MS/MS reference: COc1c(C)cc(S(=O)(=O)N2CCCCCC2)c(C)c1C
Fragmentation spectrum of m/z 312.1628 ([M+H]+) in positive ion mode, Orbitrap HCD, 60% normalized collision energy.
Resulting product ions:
productMz = [70.065,79.054,81.069,91.054,93.069,98.096,103.054,105.069,116.062,117.069,119.085,121.101,131.085,134.072,149.096];
I = [16,33,11,100,40,49,16,88,20,13,60,44,13,16,15];
